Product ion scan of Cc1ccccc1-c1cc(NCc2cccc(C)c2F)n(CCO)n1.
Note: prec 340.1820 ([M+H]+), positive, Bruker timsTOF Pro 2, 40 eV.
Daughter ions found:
> 30 %: [123.0609 [C8H8F+]]
5–30 %: [130.0656; 131.0732; 173.0951; 186.1030 [C11H12N3+]; 340.1827 [C20H23FN3O+]]
≤ 5 %: [77.0392; 103.0547 [C8H7+]; 274.1345; 294.1410 [C18H17FN3+]; 296.1559 [C18H19FN3+]]
Ion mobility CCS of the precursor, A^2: 186.2
